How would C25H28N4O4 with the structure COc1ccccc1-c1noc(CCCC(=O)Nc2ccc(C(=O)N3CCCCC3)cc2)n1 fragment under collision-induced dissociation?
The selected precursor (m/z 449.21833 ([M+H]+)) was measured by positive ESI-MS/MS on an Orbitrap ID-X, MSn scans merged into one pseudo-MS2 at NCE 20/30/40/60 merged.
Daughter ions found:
# intermediate [5–30 %]
55.01778 449.21838
# dominant [> 30 %]
65.03849 92.04938 120.04427 121.02828 203.08149 216.06559 245.09212 273.15990 301.15482 364.12896
